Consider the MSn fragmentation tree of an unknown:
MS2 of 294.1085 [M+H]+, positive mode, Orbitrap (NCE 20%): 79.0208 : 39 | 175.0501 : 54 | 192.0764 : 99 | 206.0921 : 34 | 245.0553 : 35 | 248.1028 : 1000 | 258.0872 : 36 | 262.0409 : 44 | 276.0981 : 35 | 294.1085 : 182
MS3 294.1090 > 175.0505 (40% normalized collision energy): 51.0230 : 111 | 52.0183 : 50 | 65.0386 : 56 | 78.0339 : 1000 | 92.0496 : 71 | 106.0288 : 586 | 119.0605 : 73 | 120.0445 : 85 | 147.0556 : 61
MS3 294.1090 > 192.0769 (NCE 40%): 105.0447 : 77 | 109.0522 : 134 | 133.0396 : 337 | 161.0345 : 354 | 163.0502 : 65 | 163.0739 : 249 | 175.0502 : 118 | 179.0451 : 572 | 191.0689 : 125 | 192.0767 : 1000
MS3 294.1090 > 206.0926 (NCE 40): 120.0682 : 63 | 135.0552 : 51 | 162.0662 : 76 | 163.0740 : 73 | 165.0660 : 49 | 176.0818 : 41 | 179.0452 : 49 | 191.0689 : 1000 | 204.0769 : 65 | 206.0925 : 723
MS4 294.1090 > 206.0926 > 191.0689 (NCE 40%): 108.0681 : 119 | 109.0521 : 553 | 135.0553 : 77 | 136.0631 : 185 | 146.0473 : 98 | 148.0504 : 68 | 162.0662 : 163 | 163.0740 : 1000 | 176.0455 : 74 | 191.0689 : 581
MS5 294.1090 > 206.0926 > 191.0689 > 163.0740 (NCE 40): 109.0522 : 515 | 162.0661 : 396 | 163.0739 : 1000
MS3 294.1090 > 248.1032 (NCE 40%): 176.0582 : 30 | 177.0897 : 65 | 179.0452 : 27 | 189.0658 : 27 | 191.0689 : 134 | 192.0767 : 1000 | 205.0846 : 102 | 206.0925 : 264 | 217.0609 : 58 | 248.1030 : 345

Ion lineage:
C13H16N3O5+ -(C4H9NO3)-> C9H7N2O2+
C13H16N3O5+ -(C4H6O3)-> C9H10N3O2+
C13H16N3O5+ -(C3H4O3)-> C10H12N3O2+ -(CH3)-> C9H9N3O2+ -(CO)-> C8H9N3O+
C13H16N3O5+ -(CH2O2)-> C12H14N3O3+
- Chemical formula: C13H15N3O5
- What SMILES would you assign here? Cc1cc(C(=O)NCC(C)(O)C(=O)O)c2c(C)noc2n1
